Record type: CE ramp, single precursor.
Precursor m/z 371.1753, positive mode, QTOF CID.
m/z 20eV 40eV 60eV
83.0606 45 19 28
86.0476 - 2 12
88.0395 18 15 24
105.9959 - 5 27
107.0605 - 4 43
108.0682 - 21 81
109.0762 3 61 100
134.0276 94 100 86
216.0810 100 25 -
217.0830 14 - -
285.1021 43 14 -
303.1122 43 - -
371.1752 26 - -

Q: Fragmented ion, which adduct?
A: [M+H]+
Q: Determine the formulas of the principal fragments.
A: 303.1122 C11H19N4O4S+, 285.1021 C11H17N4O3S+, 134.0276 C4H8NO2S+, 109.0762 C6H9N2+, 108.0682 C6H8N2+, 107.0605 C6H7N2+, 105.9959 C2H4NO2S+, 88.0395 C3H6NO2+
Q: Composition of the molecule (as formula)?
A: C16H26N4O4S
Q: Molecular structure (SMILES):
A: Cn1cc(C2CS(=O)(=O)CCN2C(=O)NCCOC2CCCC2)cn1
Q: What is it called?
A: N-[2-(cyclopentyloxy)ethyl]-3-(1-methyl-1H-pyrazol-4-yl)-1,1-dioxo-1lambda6-thiomorpholine-4-carboxamide
